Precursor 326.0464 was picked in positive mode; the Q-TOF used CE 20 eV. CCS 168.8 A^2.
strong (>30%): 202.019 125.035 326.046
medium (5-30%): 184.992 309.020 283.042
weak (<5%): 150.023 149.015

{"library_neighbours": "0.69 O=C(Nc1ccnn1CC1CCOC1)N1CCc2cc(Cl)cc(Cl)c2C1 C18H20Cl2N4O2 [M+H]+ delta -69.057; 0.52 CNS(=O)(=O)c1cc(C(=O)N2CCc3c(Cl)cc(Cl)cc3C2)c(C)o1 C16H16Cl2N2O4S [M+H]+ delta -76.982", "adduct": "[M+H]+", "formula": "C14H13Cl2N3O2", "groups": "amide, benzene ring, imidazole, aryl chloride", "smiles": "Cc1[nH]c(=O)[nH]c1C(=O)NC1(c2c(Cl)cccc2Cl)CC1"}
